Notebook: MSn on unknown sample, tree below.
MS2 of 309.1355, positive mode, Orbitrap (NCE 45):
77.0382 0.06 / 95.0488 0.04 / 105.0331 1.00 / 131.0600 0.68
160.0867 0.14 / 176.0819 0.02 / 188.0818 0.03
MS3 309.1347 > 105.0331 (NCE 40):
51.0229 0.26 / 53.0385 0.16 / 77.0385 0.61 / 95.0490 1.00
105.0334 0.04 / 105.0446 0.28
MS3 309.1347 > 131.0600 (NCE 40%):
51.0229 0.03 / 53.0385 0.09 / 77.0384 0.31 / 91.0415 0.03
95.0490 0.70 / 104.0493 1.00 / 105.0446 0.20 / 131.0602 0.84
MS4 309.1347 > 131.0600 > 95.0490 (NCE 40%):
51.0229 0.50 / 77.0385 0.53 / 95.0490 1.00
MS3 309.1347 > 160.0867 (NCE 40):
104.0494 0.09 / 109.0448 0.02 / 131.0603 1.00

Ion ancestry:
C17H17N4O2+ -(C10H12N4O)-> C7H5O+
C17H17N4O2+ -(C9H10N2O2)-> C8H7N2+
C17H17N4O2+ -(C8H7NO2)-> C9H10N3+
1. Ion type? [M+H]+
2. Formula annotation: C17H16N4O2
3. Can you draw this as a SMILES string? NC(=O)Cn1c(CNC(=O)c2ccccc2)nc2ccccc21
